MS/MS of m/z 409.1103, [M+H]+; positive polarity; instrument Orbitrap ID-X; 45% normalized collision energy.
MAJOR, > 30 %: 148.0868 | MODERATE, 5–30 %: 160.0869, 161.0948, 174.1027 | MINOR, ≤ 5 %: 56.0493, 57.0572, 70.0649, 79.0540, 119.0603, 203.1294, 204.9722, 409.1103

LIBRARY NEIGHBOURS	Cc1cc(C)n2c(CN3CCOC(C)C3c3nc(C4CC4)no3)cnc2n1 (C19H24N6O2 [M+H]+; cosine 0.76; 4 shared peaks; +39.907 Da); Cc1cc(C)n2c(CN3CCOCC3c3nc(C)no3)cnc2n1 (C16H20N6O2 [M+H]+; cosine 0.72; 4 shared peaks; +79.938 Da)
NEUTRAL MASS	408.1023
FORMULA	C18H21ClN4O3S
SMILES	c1(Cl)cc(S(=O)(=O)N(C)C2CN(c3ccc(C4CC4)nn3)C2)ccc1OC
